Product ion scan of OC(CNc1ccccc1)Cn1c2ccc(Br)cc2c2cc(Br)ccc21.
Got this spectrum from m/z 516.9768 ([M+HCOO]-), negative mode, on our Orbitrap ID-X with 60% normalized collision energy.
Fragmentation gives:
intense (over 30%):
44.998; 78.918 [Br-]
moderate (5 to 30%):
131.038; 321.885
